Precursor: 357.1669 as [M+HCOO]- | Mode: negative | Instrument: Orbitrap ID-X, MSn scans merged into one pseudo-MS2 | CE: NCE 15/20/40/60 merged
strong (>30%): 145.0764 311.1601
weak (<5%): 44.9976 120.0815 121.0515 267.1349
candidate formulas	C21H22F2 (-0.8 ppm), C16H20N6O (-3.7 ppm), C9H25N6O4P (+3.9 ppm); 16 CHNOPSFCl formulas within 5 ppm
formula	C16H20N6O
precursor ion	C17H21N6O3-
fragments	311.1601 C16H19N6O-, 267.1349 C14H15N6-, 120.0815 C8H10N-
rdbe	10
groups	alcohol; aniline nitrogen; benzene ring; pyrazole; pyrimidine
smiles	Cc1cc(C)cc(Nc2nc(NCCO)c3cnn(C)c3n2)c1
